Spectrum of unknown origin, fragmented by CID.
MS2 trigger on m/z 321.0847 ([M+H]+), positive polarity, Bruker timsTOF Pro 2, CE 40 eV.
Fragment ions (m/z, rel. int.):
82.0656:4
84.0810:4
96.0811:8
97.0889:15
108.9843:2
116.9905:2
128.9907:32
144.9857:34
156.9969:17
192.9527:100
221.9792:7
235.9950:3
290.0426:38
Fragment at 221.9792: C7H6ClFNO2S+
Which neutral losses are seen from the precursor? CH5N (methylamine) to 290.0426
Give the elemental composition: C13H18ClFN2O2S
Detected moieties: secondary amine, sulfonamide, benzene ring, piperidine, aryl fluoride, aryl chloride
Best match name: {[1-(2-chloro-4-fluorobenzenesulfonyl)piperidin-4-yl]methyl}(methyl)amine
Proposed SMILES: CNCC1CCN(S(=O)(=O)c2ccc(F)cc2Cl)CC1
